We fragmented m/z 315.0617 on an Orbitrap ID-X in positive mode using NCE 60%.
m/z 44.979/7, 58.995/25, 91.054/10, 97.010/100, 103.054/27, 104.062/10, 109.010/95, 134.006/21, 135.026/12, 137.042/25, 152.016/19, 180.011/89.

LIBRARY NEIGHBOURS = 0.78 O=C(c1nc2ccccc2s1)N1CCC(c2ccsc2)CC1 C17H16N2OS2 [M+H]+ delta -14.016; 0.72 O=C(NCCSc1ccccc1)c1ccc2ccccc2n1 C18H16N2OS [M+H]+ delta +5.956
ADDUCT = [M+H]+
FORMULA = C16H14N2OS2
FRAGMENTS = 152.016 C7H6NOS+, 137.042 C8H9S+, 134.006 C7H4NS+, 109.010 C6H5S+, 97.010 C5H5S+
SMILES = C1CC1(CNC(=O)c1nc2ccccc2s1)c1ccsc1
